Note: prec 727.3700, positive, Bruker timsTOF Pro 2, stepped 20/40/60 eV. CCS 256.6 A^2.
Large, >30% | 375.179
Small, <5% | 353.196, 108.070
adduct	[2M+Na]+
formula	C20H24N4O2
smiles	CC(NC(=O)C1CCCN(C(N)=O)C1)c1ccc(-c2cccnc2)cc1
